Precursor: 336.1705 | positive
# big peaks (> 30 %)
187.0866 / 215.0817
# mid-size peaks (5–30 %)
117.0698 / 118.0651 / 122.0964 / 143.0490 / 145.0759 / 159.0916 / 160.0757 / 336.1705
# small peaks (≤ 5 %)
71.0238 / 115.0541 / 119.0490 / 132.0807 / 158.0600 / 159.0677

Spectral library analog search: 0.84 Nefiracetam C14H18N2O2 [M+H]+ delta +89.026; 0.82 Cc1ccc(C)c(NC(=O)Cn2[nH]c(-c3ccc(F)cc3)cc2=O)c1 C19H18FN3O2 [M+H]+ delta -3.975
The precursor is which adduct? [M+H]+
Formulas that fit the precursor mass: C20H21N3O2 (-0.5 ppm), C11H23FN7O2P (-0.8 ppm), C8H24F2N7O3P (-4.2 ppm); 19 CHNOPSFCl formulas within 5 ppm
Based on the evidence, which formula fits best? C20H21N3O2
Which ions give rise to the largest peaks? 215.0817 C12H11N2O2+, 187.0866 C11H11N2O+, 159.0916 C10H11N2+
Connectivity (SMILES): Cc1ccc(-c2cc(=O)n(CC(=O)Nc3ccc(C)c(C)c3)[nH]2)cc1
Name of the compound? N-(3,4-DIMETHYLPHENYL)-2-[3-(4-METHYLPHENYL)-5-OXO-2,5-DIHYDRO-1H-PYRAZOL-1-YL]ACETAMIDE
Instrument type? Orbitrap ID-X
Which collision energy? NCE 20/30/60 merged
